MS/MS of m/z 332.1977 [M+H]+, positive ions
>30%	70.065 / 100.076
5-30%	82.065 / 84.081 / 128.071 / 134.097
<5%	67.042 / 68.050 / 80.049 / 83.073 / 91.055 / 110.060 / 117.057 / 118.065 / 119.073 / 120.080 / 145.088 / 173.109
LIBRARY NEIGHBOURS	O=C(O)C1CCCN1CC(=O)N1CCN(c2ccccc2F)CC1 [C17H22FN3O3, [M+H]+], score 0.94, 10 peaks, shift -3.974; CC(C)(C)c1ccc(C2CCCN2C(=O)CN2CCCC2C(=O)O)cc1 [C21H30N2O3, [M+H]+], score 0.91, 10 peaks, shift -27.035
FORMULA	C18H25N3O3
FRAGMENTS	134.097 C9H12N+, 128.071 C6H10NO2+, 100.076 C5H10NO+, 84.081 C5H10N+, 83.073 C5H9N+, 82.065 C5H8N+, 70.065 C4H8N+
DIAGNOSTIC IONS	70.065 = pyrrolinium (proline/pyrrolidine immonium)
GROUPS	carboxylic acid; amide; tertiary amine; aniline nitrogen; benzene ring; piperazine; pyrrolidine
SMILES	C1CCC(C(=O)O)N1CC(=O)N1CCN(c2cccc(C)c2)CC1
INSTRUMENT	Bruker timsTOF Pro 2
COLLISION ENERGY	60 eV
CCS	186.4
